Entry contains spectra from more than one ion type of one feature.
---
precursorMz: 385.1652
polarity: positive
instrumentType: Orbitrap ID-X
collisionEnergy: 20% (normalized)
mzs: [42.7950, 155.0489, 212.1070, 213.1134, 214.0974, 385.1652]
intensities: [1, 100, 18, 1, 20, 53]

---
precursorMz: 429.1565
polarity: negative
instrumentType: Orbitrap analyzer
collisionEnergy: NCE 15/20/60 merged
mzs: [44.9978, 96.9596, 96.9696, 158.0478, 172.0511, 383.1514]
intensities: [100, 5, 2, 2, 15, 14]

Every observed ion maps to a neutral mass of 384.1579 from 385.1652 as [M+H]+, 384.1583 from 429.1565 as [M+HCOO]-.
formula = C23H20N4O2
fragments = from the [M+H]+ precursor, 214.0974 C12H12N3O+; 212.1070 C14H14NO+; 155.0489 C11H7O+
smiles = O=C(NCCCn1nc(-c2ccncc2)ccc1=O)c1ccc2ccccc2c1
